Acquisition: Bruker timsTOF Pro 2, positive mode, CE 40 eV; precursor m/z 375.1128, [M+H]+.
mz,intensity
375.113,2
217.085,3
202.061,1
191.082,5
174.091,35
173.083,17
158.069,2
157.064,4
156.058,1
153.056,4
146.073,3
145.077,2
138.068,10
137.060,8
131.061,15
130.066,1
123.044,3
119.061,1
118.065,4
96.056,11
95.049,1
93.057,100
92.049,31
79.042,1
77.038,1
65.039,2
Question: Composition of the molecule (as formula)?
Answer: C17H18N4O4S
Question: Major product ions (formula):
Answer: 173.083 C9H9N4+; 137.060 C8H9O2+; 96.056 C4H6N3+; 93.057 C6H7N+; 92.049 C6H6N+
Question: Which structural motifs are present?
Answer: methoxy, sulfonamide, benzene ring, pyridine, pyrazole
Question: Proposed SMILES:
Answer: COc1ccc(S(=O)(=O)Nc2ccn(Cc3ccccn3)n2)cc1OC
